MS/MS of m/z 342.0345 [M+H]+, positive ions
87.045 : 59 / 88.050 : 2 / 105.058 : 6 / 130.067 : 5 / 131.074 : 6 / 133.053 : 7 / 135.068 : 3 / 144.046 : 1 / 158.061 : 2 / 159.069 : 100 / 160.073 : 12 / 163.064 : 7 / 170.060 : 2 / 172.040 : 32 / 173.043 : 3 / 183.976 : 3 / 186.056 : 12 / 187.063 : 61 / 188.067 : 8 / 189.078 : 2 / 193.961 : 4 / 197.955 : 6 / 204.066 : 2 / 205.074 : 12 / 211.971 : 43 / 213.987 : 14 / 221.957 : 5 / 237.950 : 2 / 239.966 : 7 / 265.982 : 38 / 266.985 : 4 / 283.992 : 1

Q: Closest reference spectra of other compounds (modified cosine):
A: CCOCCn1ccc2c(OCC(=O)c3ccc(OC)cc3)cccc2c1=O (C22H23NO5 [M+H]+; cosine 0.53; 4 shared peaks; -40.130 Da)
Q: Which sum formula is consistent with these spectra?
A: C14H16BrNO4
Q: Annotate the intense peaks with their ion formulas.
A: 265.982 C11H9BrNO2+; 211.971 C8H7BrNO+; 187.063 C11H9NO2+; 159.069 C10H9NO+; 87.045 C4H7O2+
Q: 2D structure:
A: O=C(CC1OCCCO1)N1CCOc2ccc(Br)cc21
Q: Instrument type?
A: Bruker timsTOF Pro 2
Q: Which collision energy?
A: 40 eV
Q: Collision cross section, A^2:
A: 166.5
